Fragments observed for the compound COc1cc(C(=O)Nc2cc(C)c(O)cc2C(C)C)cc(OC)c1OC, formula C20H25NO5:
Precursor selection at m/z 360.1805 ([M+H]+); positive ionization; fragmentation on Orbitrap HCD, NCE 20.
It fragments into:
154.0626 15 C8H10O3+
169.0861 32 C9H13O3+
195.0654 13 C10H11O4+
318.1337 91 C17H20NO5+
360.1806 100 C20H26NO5+
